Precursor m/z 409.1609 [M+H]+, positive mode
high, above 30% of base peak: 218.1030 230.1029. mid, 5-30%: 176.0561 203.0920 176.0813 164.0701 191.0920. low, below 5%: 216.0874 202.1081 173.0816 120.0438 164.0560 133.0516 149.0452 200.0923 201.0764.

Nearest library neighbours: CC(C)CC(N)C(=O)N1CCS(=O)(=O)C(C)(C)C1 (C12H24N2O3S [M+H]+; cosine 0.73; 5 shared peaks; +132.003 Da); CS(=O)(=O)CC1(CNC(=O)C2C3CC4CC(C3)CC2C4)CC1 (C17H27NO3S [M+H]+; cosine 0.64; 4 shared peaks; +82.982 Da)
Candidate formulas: C19H30ClFO4S (-0.3 ppm), C15H29ClN6OS2 (+0.8 ppm), C15H28F4N2O2S2 (+1.9 ppm), C20H20N6O4 (-2.4 ppm), C10H24ClF3N10S (-2.6 ppm); 79 CHNOPSFCl formulas within 5 ppm
Formula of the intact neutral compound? C20H20N6O4
So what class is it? Benzoic acids and derivatives
In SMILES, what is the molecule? C(=O)(Cn1cnc2nc(N3CCCC3)ncc2c1=O)Nc1ccc(C(=O)OC)cc1
Instrument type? Orbitrap ID-X
Collision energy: 60% (normalized)
